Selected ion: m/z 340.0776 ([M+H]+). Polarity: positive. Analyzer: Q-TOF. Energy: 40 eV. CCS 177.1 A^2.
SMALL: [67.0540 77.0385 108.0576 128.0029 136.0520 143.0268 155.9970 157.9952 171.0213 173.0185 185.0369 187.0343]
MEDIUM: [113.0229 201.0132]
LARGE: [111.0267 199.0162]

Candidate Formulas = C9H18ClN7OS2 (+0.1 ppm), C16H18ClNO3S (+2.2 ppm), C15H18NO4PS (+2.7 ppm), C14H20ClF2NS2 (+2.8 ppm); 94 CHNOPSFCl formulas within 10 ppm
Formula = C16H18ClNO3S
Fragments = 199.0162 C9H8ClO3+; 111.0267 C6H7S+; 77.0385 C6H5+
Diagnostic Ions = 77.0385 = phenyl
Smiles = COc1cc(C(=O)N(C)Cc2sccc2C)cc(Cl)c1OC
Name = 3-chloro-4,5-dimethoxy-N-methyl-N-[(3-methylthiophen-2-yl)methyl]benzamide
